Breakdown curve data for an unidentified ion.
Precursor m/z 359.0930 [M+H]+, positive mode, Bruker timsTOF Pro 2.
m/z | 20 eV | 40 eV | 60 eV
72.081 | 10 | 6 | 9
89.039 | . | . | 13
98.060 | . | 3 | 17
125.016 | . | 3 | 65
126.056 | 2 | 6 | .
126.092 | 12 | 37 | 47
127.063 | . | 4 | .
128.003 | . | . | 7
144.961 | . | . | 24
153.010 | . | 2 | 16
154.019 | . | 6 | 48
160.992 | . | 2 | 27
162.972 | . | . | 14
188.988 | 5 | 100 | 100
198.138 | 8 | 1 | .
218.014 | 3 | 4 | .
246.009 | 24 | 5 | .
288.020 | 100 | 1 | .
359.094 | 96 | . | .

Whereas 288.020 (C12H12Cl2NO3+) is the most intense fragment under gentle conditions, 188.988 (C8H7Cl2O+) prevails under harsh ones.
{"fragments": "288.020 C12H12Cl2NO3+; 246.009 C10H10Cl2NO2+; 188.988 C8H7Cl2O+; 162.972 C6H5Cl2O+; 160.992 C7H7Cl2+; 153.010 C8H6ClO+; 144.961 C6H3Cl2+; 126.092 C7H12NO+", "formula": "C16H20Cl2N2O3", "smiles": "CC(Oc1ccc(Cl)cc1Cl)C(=O)NCCC(=O)N1CCCC1", "name": "2-(2,4-dichlorophenoxy)-N-[3-oxo-3-(pyrrolidin-1-yl)propyl]propanamide"}
